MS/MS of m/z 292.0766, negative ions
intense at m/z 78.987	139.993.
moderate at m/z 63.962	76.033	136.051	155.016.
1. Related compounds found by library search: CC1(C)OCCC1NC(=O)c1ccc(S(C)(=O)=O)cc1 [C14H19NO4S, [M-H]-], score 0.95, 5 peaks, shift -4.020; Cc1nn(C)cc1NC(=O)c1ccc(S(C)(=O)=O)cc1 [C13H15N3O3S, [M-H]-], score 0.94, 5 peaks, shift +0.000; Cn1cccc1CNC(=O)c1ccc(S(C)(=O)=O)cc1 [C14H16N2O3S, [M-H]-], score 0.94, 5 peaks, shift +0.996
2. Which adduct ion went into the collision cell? [M-H]-
3. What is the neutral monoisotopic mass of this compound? 293.0834
4. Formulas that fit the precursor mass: C13H15N3O3S (+1.6 ppm), C13H13ClFN5 (-1.6 ppm), C10H19ClF3NOS (+3.7 ppm), C9H15N3O8 (-7.0 ppm); 44 CHNOPSFCl formulas within 10 ppm
5. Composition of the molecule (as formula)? C13H15N3O3S
6. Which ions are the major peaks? 155.016 C7H7O2S-, 136.051 C6H6N3O-, 78.987 CH3O2S-, 76.033 C6H4-, 63.962 O2S-
7. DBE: 8
8. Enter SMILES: Cc1n[nH]c(C)c1NC(=O)c1ccc(S(C)(=O)=O)cc1
9. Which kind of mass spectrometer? Bruker timsTOF Pro 2
10. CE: 60 eV
11. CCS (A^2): 172.1
